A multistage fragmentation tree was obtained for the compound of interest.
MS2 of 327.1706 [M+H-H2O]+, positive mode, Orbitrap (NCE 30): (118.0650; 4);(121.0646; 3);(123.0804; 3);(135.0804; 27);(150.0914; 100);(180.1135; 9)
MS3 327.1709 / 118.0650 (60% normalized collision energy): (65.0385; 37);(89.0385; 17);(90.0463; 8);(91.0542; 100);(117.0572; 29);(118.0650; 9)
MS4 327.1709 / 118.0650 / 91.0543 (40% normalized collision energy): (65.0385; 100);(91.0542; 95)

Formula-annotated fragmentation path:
C19H23N2O3+, minus C11H15NO3 gives C8H8N+, minus CHN gives C7H7+
Q: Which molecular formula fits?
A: C19H24N2O4
Q: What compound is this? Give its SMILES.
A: COc1cccc(C(O)CNC(=O)NC(C)c2cccc(OC)c2)c1
